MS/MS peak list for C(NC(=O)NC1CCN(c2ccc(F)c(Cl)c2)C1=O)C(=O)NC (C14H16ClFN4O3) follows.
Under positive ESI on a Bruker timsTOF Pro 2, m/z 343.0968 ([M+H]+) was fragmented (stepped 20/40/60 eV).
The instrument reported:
89.0714(29%) <C3H9N2O+>
139.0511(24%)
158.0176(91%) <C7H6ClFN+>
198.0880(22%) <C8H12N3O3+>
212.0281(22%) <C10H8ClFNO+>
227.0388(20%) <C10H9ClFN2O+>
229.0543(100%) <C10H11ClFN2O+>
255.0335(45%) <C11H9ClFN2O2+>
284.0606(18%) <C12H12ClFN3O2+>
312.0545(19%) <C13H12ClFN3O3+>
325.0859(56%) <C14H15ClFN4O2+>
343.0975(32%) <C14H17ClFN4O3+>
Collision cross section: 175.8
